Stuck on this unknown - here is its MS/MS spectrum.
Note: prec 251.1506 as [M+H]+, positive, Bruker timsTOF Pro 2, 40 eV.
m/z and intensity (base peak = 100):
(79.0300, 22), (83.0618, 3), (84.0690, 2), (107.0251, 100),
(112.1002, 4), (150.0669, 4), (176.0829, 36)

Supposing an [M+H]+ ion, M works out to 251.1506 - 1.0073 = 250.1433 Da.
Only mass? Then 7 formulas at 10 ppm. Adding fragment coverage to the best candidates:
C12H18N4O2 +1.4 ppm, 100%
C9H19FN4O3 -3.2 ppm, 100%
C7H19ClN8 +4.8 ppm, 87%
C10H23N2O3P -5.2 ppm, 100%
Fragment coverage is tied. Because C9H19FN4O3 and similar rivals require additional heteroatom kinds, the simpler C12H18N4O2 is chosen (+1.4 ppm; RDBE 6).
Proposed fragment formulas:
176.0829 C9H10N3O+, loss of C3H9NO
150.0669 C7H8N3O+, loss of C5H11NO
112.1002 C6H12N2+, loss of C6H7N2O2
107.0251 C5H3N2O+, loss of C7H16N2O
79.0300 C4H3N2+, loss of C8H16N2O2
Explained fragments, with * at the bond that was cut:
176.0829 *CCN(CC*)C(=O)c1cncnc1
112.1002 *CCN1CCN(*)CC1
107.0251 *C(=O)c1cncnc1
79.0300 *c1cncnc1
The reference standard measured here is 5-[4-(2-methoxyethyl)piperazine-1-carbonyl]pyrimidine, C12H18N4O2, C1CN(C(=O)c2cncnc2)CCN1CCOC.
